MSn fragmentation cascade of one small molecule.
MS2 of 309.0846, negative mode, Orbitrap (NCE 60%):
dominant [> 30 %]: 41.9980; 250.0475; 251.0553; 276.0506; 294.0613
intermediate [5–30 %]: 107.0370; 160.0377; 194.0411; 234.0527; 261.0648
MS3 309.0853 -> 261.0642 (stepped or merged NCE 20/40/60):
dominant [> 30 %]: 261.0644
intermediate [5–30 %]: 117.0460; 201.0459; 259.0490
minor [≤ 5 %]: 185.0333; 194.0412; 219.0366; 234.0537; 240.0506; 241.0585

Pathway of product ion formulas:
C15H12F3N2O2- -(CH4O2)-> C14H8F3N2-
adduct: [M-H]-
formula: C15H13F3N2O2
smiles: O=C(N)c1cc(OC)ccc1Nc1cccc(C(F)(F)F)c1
